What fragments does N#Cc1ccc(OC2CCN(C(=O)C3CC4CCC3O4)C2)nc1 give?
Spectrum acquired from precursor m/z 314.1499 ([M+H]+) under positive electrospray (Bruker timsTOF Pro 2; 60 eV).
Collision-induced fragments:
121.040:37 103.030:47 81.034:38 79.055:89 78.034:9 77.039:100 70.066:39 68.050:8
Collision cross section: 180.2
